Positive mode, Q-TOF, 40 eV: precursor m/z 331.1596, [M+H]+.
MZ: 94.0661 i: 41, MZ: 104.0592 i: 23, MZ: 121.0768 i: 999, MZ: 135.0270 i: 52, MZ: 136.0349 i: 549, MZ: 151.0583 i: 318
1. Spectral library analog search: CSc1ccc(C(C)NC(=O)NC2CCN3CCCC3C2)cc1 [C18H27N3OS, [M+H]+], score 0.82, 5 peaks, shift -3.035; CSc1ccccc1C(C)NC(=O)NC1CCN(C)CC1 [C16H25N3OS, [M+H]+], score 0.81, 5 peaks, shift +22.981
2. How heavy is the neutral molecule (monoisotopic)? 330.1514
3. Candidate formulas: C17H22N4OS (+2.7 ppm), C18H23N2O2P (+7.9 ppm), C8H21F2N8O2P (+9.1 ppm); 46 CHNOPSFCl formulas within 10 ppm
4. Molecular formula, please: C17H22N4OS
5. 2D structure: CSc1ccccc1C(C)NC(=O)NC1CCCc2cn[nH]c21
